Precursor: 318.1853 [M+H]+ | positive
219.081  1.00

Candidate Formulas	C22H23NO (+0.2 ppm), C14H24F5NO (+0.7 ppm), C14H27N3O3S (+2.2 ppm), C11H26ClF2N5O (-4.3 ppm); 10 CHNOPSFCl formulas within 5 ppm
Formula	C22H23NO
Precursor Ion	C22H24NO+
Class	Indanes / Indanones
Smiles	O=C1C(=Cc2ccccc2)C(NC2CCCCC2)c2ccccc21
Name	(E/Z)-BCI
Instrument	Orbitrap ID-X
Collision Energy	NCE 20%
